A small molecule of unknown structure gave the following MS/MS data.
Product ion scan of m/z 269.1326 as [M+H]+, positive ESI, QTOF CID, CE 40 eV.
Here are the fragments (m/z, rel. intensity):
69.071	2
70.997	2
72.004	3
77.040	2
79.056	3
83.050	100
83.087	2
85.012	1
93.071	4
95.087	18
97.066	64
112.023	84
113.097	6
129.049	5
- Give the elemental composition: C13H20N2O2S
- Suggested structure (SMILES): Cc1csc(CNC(=O)C(C)C2CCOCC2)n1
